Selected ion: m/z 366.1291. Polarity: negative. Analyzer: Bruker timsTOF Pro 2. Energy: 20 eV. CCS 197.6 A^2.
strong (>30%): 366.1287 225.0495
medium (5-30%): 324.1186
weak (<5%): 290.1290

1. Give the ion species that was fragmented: [M-H]-
2. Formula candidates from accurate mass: C13H26F4NO2PS (+1.6 ppm), C20H21N3O2S (+2.5 ppm), C19H23ClFNO3 (+3.6 ppm), C12H19F6N3O3 (+9.0 ppm); 85 CHNOPSFCl formulas within 10 ppm
3. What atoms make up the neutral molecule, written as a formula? C20H21N3O2S
4. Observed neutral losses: C2H2O (ketene) to 324.1186
5. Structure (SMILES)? c12ccccc1cc(-c1csc(NC(=O)C(NC(C)=O)C(C)C)n1)cc2
6. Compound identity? 2-acetamido-3-methyl-N-[4-(naphthalen-2-yl)-1,3-thiazol-2-yl]butanamide
